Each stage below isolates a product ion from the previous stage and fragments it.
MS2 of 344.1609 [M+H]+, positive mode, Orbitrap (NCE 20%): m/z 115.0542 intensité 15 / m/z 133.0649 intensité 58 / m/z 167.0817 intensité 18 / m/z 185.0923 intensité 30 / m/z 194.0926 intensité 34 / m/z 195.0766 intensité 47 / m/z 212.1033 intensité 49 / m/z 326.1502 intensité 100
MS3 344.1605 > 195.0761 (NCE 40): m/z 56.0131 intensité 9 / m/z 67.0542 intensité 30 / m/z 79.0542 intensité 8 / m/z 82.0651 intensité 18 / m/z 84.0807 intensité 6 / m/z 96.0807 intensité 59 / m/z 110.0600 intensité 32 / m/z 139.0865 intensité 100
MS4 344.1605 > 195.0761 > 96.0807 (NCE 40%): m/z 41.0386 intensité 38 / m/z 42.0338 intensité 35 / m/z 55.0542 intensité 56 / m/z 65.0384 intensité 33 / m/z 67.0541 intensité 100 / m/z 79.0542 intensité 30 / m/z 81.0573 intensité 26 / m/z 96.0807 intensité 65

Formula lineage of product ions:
C18H22N3O4+ -(C9H11NO)-> C9H11N2O3+ -(C3HNO3)-> C6H10N+
Q: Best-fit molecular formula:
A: C18H21N3O4
Q: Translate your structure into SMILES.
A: O=C(CN1C(=O)NC2(CCCC2)C1=O)NC1c2ccccc2CC1O
